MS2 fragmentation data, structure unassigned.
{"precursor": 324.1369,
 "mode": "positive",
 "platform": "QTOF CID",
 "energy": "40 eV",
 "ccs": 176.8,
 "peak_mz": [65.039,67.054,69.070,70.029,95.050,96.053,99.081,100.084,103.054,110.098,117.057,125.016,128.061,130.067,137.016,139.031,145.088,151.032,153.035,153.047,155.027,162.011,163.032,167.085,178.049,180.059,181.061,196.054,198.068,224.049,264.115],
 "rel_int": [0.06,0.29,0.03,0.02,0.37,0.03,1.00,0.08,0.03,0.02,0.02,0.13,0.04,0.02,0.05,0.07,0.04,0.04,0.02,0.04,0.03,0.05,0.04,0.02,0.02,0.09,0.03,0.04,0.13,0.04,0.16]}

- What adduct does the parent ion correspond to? [M+H]+
- What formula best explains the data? C17H22ClNO3
- Compound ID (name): 2-(3-chlorophenyl)-4-[1-(methoxymethyl)cyclobutanecarbonyl]morpholine
- Elucidated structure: COCC1(C(=O)N2CCOC(c3cccc(Cl)c3)C2)CCC1
